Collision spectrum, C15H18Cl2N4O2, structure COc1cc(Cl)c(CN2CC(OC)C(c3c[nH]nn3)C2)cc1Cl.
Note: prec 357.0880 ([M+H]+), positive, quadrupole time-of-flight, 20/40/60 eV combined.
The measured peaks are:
Tall, above 30% of base peak: 188.988 [C8H7Cl2O+]. Medium, 5-30%: 357.088 [C15H19Cl2N4O2+],111.000 [C6H4Cl+],75.023,138.995 [C7H4ClO+]. Short, below 5%: 112.076 [C6H10NO+],74.015,80.050 [C5H6N+].
